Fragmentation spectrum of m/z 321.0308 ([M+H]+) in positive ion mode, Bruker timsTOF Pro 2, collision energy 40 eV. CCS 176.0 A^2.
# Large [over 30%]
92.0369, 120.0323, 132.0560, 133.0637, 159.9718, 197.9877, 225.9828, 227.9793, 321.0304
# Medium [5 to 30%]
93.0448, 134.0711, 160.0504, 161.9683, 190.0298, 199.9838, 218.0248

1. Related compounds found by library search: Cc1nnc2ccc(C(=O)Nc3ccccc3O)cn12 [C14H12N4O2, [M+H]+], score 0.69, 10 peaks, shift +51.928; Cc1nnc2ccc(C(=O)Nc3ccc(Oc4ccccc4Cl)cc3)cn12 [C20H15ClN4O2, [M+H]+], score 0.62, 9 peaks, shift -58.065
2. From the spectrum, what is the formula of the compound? C14H10Cl2N4O
3. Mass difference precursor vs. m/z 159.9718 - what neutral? C8H7N3O
4. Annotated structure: c1cc(Cl)c(Cl)cc1NC(=O)c1ccc2nnc(C)n2c1
